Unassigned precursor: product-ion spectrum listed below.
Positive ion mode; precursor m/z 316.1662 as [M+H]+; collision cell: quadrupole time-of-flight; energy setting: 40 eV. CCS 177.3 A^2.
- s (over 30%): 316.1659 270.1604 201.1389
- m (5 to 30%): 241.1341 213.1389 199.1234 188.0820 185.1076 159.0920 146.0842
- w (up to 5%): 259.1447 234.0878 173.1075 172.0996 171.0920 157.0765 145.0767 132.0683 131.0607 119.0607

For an [M+H]+ ion, the uncharged species has mass 316.1662 - 1.0073 = 315.1589 Da.
With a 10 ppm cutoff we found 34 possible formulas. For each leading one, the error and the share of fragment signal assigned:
C8H23FN7O3P +1.7 ppm, 96%
C17H21N3O3 +2.0 ppm, 100%
C11H22N7O2P +5.3 ppm, 94%
C17H21N3O3 (+2.0 ppm, RDBE 9) gives the best fit to the product ions.
Peak-by-peak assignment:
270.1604 C16H20N3O+, loss of formic acid (or H2O + CO) (CH2O2)
241.1341 C15H17N2O+, loss of glycine (C2H5NO2)
213.1389 C14H17N2+, loss of C3H5NO3
201.1389 C13H17N2+, loss of C4H5NO3
185.1076 C12H13N2+, loss of C5H9NO3
159.0920 C10H11N2+, loss of C7H11NO3
146.0842 C9H10N2+, loss of C8H12NO3
Final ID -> O=C(O)CNC(=O)Cn1c(C2CCCCC2)nc2ccccc21 | C17H21N3O3
